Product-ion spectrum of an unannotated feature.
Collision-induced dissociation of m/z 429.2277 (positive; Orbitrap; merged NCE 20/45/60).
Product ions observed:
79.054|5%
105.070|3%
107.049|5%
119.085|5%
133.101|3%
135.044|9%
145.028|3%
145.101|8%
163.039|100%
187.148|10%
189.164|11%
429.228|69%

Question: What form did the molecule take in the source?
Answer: [M+H-H2O]+
Question: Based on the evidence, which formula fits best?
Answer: C25H34O7
Question: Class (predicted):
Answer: Organoheterocyclic compounds / Benzofurans
Question: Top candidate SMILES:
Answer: C1(C)CCC2C(C)(C)C(OC(C)=O)C(O)CC2(C)C12Cc1c(O)cc(CO)c(C=O)c1O2
Question: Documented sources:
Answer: Stachybotrys chartarum
